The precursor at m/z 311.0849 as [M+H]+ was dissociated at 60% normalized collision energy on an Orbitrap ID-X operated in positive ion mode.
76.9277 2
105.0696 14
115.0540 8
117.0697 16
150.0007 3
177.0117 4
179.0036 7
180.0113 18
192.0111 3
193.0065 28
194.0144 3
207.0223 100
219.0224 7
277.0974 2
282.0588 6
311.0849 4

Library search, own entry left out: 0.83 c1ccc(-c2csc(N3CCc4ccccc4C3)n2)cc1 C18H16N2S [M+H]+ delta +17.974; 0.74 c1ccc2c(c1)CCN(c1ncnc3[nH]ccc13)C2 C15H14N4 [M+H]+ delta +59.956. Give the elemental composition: C17H14N2O2S. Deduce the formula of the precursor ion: C17H15N2O2S+. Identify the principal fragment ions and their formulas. 207.0223 C9H7N2O2S+; 193.0065 C8H5N2O2S+; 180.0113 C8H6NO2S+. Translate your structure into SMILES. c1ccc2c(c1)CCN(c1nc3cc4c(cc3s1)OCO4)C2.
